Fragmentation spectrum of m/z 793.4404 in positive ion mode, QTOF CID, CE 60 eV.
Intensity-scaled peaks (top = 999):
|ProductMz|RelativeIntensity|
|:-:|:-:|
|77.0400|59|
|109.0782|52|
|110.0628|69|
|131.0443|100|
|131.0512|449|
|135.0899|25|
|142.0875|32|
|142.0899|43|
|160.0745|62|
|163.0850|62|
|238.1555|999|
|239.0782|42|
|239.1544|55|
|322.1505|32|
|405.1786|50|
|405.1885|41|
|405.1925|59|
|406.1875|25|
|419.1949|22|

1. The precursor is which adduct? [2M+H]+
2. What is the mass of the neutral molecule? 396.2161
3. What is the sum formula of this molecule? C22H28N4O3
4. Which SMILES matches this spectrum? n1(C)ncc(C2C(CNCc3cc4ccccc4o3)CC(=O)N2CCOC)c1C
